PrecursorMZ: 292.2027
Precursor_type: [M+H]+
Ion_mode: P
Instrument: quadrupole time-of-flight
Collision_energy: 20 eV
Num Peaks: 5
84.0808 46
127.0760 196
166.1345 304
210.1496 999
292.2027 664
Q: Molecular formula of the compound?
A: C16H25N3O2
Q: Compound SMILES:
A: C1COC(CCC(=O)N2CCCC2Cn2cc(C)cn2)C1
